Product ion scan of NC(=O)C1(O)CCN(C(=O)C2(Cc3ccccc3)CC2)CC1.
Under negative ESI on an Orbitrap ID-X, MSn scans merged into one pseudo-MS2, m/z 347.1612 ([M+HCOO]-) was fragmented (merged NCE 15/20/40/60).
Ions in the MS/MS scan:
41.998 512 CNO-
44.998 682
69.034 81 C4H5O-
174.092 761 C11H12NO-
265.134 37 C17H17N2O-
301.155 999 C17H21N2O3-
